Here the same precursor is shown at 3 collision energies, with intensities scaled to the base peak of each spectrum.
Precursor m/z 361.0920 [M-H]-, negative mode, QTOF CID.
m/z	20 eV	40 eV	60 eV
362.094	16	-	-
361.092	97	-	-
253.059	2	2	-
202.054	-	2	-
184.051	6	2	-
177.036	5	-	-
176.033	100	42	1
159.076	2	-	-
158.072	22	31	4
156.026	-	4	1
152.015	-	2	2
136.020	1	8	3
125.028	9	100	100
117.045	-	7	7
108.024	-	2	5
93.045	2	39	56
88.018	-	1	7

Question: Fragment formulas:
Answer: 176.033 C7H5F3NO-; 158.072 C9H8N3-; 93.045 C5H5N2-
Question: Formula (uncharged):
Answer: C17H13F3N4O2
Question: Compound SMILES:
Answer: n1(-c2ccccn2)ncc(C(=O)Nc2ccc(OC(F)F)c(F)c2)c1C
